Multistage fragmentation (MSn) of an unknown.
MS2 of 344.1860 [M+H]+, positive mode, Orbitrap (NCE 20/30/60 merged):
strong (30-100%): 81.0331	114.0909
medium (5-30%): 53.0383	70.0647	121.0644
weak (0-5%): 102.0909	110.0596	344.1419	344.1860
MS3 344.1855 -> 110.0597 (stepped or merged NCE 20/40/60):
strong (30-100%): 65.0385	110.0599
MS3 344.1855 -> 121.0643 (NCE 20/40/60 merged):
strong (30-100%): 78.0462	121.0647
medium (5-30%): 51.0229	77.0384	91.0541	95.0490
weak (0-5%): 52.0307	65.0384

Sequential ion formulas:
C20H26NO4+ -(C14H18O3)-> C6H8NO+
C20H26NO4+ -(C12H17NO3)-> C8H9O+
{"formula": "C20H25NO4", "smiles": "COc1ccc(CCC(=O)N(Cc2ccco2)C2CCOCC2)cc1"}
